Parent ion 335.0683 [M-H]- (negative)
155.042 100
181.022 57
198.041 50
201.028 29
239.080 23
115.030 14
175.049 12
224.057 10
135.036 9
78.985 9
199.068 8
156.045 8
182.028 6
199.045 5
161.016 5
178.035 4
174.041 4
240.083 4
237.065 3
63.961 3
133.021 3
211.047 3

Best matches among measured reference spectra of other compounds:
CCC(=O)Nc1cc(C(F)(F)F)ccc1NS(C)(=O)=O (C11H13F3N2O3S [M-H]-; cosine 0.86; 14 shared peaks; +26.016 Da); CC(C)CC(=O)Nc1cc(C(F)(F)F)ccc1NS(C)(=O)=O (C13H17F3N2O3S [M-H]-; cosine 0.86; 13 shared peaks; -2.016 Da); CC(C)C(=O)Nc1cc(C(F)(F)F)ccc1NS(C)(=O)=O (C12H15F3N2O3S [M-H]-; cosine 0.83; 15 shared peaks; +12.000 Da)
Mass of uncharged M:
336.0755
Elemental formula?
C13H15F3N2O3S
Structural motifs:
amide; aniline nitrogen; sulfonamide; benzene ring; trifluoromethyl
Tentative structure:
CC1CC1C(=O)Nc1cc(C(F)(F)F)ccc1NS(C)(=O)=O
Which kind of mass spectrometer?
Bruker timsTOF Pro 2
Energy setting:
60 eV
CCS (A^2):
175.2
